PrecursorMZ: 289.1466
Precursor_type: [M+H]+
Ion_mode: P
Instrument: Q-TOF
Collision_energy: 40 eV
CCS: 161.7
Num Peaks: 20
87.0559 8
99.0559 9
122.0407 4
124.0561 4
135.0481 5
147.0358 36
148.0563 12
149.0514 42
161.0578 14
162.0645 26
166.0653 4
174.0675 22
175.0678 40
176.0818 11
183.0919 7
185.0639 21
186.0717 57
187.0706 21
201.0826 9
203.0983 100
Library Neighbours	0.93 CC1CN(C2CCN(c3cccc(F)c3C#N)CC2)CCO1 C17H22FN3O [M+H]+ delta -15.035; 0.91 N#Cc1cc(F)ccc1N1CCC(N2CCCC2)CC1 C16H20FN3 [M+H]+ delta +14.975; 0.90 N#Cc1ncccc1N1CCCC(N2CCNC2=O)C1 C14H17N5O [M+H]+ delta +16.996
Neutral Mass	288.1386
Formula	C15H17FN4O
Smiles	N#Cc1c(F)cccc1N1CCCC(N2CCNC2=O)C1
